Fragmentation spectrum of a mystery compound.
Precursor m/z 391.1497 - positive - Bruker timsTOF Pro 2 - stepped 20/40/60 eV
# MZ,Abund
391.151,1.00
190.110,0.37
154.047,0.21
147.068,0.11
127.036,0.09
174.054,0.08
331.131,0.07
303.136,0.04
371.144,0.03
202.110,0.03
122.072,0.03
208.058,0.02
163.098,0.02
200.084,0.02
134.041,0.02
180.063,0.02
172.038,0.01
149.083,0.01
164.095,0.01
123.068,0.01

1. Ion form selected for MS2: [M+H]+
2. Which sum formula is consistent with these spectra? C18H17F3N6O
3. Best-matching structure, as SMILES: Cc1nc(NC2CCN(c3ccccc3C(F)(F)F)C2=O)c2cnn(C)c2n1
